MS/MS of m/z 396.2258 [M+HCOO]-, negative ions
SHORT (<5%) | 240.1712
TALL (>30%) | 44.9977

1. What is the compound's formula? C17H29N5O3
2. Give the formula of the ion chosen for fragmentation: C18H30N5O5-
3. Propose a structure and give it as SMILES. C(NC(=O)NCCc1nc(C)no1)C1(N2CCOCC2)CCCCC1
4. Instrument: Orbitrap ID-X
5. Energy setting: NCE 20
